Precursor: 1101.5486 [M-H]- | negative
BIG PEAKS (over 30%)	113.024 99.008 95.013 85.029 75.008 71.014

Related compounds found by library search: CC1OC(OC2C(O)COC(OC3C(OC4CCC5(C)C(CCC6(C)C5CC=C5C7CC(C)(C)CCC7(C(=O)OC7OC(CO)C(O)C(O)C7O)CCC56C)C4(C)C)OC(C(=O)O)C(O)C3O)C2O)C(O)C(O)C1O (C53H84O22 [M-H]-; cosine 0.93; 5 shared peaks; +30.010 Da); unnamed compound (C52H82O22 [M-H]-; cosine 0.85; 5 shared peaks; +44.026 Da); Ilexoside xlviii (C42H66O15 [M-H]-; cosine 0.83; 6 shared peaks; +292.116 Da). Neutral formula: C54H86O23. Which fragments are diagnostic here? 113.024 = hexuronic-acid or hexose ring fragment. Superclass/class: Prenol lipids / Terpene glycosides. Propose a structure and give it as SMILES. CC1OC(OC2C(C(=O)O)OC(OC3CCC4(C)C(CCC5(C)C4CC=C4C6CC(C)(C)CCC6(C(=O)OC6OC(CO)C(O)C(O)C6O)CCC45C)C3(C)C)C(OC3OC(CO)C(O)C(O)C3O)C2O)C(O)C(O)C1O. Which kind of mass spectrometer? Orbitrap ID-X. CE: NCE 60%.
